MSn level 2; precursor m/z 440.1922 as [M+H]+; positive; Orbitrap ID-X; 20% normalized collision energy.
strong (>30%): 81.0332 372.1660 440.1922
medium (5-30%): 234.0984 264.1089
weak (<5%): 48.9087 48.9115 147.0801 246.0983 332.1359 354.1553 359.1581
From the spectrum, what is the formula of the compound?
C22H25N5O5
Propose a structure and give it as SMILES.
Cc1ccccc1OCC(O)Cn1c(NCc2ccco2)nc2c1c(=O)n(C)c(=O)n2C
